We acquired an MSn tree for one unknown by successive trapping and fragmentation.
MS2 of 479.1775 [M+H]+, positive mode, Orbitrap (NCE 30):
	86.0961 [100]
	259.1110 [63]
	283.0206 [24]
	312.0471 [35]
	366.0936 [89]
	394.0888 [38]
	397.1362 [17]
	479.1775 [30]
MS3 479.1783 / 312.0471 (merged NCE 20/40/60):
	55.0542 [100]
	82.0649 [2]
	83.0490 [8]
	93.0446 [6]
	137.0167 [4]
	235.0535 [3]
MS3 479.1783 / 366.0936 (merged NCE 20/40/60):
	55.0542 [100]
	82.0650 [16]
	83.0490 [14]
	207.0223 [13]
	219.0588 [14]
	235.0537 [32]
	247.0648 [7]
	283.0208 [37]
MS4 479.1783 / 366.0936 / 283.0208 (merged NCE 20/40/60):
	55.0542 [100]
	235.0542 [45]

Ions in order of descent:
C22H31N4O4S2+, minus C10H17NO gives C12H14N3O3S2+
C22H31N4O4S2+, minus C6H11NO gives C16H20N3O3S2+, minus C5H9N gives C11H11N2O3S2+
- State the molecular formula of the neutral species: C22H30N4O4S2
- So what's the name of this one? 1-{[5-(5-CYCLOBUTYL-1,2,4-OXADIAZOL-3-YL)-2-METHYLTHIOPHEN-3-YL]SULFONYL}-4-(PIPERIDINE-1-CARBONYL)PIPERIDINE
- Deduced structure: Cc1sc(-c2noc(C3CCC3)n2)cc1S(=O)(=O)N1CCC(C(=O)N2CCCCC2)CC1
